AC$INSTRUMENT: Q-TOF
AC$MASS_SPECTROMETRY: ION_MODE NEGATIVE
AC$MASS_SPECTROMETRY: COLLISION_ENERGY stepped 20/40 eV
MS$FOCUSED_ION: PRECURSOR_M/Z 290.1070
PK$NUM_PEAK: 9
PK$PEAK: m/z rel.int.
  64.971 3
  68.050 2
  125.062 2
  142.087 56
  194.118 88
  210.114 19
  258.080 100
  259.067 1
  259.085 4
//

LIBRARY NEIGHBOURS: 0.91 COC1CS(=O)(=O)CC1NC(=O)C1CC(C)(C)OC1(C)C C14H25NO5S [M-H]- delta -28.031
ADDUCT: [M-H]-
CANDIDATE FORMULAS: C12H21NO5S (+0.8 ppm), C15H18ClN3O (+1.5 ppm), C13H17N5OS (-3.8 ppm), C12H18FNO6 (+8.5 ppm); 29 CHNOPSFCl formulas within 10 ppm
FORMULA: C12H21NO5S
GROUPS: amide, sulfone, methoxy
SMILES: COC1CS(=O)(=O)CC1NC(=O)C1CCOC(C)C1
NAME: N-(4-methoxy-1,1-dioxo-1lambda6-thiolan-3-yl)-2-methyloxane-4-carboxamide
